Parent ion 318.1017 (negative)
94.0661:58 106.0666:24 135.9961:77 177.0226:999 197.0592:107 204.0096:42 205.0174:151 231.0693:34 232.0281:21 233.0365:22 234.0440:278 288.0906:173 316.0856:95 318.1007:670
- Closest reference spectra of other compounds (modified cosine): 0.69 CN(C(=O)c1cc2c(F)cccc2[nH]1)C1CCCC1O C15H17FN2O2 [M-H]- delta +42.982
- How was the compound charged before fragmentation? [M-H]-
- Monoisotopic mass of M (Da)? 319.1088
- Possible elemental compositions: C7H20ClFN7O2P (+0.3 ppm), C16H18ClN3O2 (+0.7 ppm), C9H20F2N3O5P (-5.9 ppm), C10H23Cl2N3O4 (+7.6 ppm); 56 CHNOPSFCl formulas within 10 ppm
- Best-fit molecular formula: C16H18ClN3O2
- Which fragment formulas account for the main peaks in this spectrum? 288.0906 C15H15ClN3O-, 234.0440 C11H9ClN3O-, 205.0174 C10H6ClN2O-, 177.0226 C9H6ClN2-, 94.0661 C6H8N-
- double_bond_equivalents: 9
- Predicted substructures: amide, alcohol, benzene ring, pyrazole, aryl chloride
- Give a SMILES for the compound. c1(-c2ccc(Cl)cc2)cc(C(=O)N(C)CC2(CO)CC2)[nH]n1
- Which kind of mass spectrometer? Bruker timsTOF Pro 2
- Collision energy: 40 eV
- CCS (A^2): 179.1
